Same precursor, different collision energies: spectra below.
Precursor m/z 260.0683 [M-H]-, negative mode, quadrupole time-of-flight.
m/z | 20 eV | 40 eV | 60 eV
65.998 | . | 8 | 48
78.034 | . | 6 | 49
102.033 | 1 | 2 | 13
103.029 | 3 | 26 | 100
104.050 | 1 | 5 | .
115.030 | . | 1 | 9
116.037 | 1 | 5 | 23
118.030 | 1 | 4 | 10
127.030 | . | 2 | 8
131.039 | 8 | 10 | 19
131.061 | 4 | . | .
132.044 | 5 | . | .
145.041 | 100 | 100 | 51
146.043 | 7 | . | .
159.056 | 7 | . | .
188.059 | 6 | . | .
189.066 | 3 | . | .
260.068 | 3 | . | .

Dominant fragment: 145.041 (C8H5N2O-) at low energy, 103.029 (C6H3N2-) at high energy.
Product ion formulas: 145.041 C8H5N2O-, 116.037 C4H6NO3-, 103.029 C6H3N2-, 78.034 C5H4N-, 65.998 C3NO-
Which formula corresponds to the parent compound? C12H11N3O4
Annotated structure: CN(CC(=O)O)C(=O)c1cc(-c2ccncc2)on1
